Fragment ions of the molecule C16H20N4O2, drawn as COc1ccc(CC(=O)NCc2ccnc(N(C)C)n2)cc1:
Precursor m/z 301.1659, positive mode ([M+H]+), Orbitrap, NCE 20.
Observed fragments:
strong (>30%): 153.1135 301.1659
medium (5-30%): 121.0649 283.1554
weak (<5%): 72.0807 152.1057
